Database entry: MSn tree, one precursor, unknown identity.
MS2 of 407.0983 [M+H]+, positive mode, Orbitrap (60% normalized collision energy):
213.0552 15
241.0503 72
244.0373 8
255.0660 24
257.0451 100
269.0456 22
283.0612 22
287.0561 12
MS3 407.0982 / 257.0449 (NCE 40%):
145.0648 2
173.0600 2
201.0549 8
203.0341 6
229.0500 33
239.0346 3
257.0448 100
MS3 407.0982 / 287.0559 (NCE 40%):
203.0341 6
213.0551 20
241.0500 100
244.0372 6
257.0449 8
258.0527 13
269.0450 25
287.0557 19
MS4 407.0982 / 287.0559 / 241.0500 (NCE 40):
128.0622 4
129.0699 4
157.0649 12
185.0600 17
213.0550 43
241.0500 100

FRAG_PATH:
C19H19O10+, minus C5H10O5 gives C14H9O5+
C19H19O10+, minus C4H8O4 gives C15H11O6+, minus CH2O2 gives C14H9O4+
Q: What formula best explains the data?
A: C19H18O10
Q: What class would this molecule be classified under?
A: 1-benzopyrans
Q: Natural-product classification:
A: Shikimates and Phenylpropanoids / Xanthones
Q: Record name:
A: Lancerin
Q: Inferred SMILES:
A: O=c1c2cc(O)ccc2oc2c(C3OC(CO)C(O)C(O)C3O)c(O)cc(O)c12
